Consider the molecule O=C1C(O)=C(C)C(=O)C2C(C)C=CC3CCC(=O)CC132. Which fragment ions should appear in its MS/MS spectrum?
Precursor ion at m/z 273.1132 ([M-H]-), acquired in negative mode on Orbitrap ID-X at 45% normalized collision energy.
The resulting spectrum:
123.0449 100 C7H7O2-
151.0398 52 C8H7O3-
273.1121 29 C16H17O4-
245.1173 17 C15H17O3-
255.1016 5 C16H15O3-
191.0708 3 C11H11O3-
108.0215 3 C6H4O2-
122.0372 3 C7H6O2-
164.0474 2 C9H8O3-
137.0239 2 C7H5O3-
150.0318 2 C8H6O3-
